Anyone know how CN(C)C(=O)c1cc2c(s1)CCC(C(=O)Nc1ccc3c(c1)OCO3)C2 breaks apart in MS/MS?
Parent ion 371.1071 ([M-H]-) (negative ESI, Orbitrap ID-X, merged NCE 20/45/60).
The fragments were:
# mz	Relative intensity
371.107	1.00
208.080	0.42
134.024	0.34
107.037	0.20
108.045	0.16
135.027	0.16
136.040	0.09
163.022	0.09
343.113	0.08
325.102	0.05
118.029	0.04
234.060	0.04
